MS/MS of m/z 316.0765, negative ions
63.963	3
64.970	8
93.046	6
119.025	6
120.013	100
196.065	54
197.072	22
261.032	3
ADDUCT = [M-H]-
NEUTRAL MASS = 317.0834
FORMULA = C15H15N3O3S
FRAGMENTS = 197.072 C12H9N2O-; 196.065 C12H8N2O-; 120.013 C3H6NO2S-; 93.046 C5H5N2-; 64.970 HO2S-
SMILES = C(=O)(Nc1ccncc1)c1cccc(S(=O)(=O)NCC=C)c1
INSTRUMENT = Bruker timsTOF Pro 2
COLLISION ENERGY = 40 eV
CCS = 174.8
